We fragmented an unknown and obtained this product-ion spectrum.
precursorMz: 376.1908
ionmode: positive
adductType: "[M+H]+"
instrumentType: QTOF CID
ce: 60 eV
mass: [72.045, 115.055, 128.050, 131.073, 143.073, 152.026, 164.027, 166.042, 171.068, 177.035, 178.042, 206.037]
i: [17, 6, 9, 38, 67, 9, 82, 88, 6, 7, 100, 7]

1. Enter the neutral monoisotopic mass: 375.1826
2. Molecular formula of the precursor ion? C19H27ClN5O+
3. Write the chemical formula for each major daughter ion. 178.042 C10H9ClN+, 166.042 C9H9ClN+, 164.027 C9H7ClN+, 152.026 C8H7ClN+, 143.073 C10H9N+, 131.073 C9H9N+, 128.050 C9H6N+, 72.045 C3H6NO+
4. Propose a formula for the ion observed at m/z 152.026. C8H7ClN+
5. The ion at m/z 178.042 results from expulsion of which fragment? C9H18N4O
6. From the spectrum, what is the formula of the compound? C19H26ClN5O
7. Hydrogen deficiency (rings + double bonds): 9
8. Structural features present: amide, aniline nitrogen, benzene ring, aryl chloride
9. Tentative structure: CC(C)Cn1ncnc1CN1CC(CC(=O)N(C)C)c2cc(Cl)ccc21
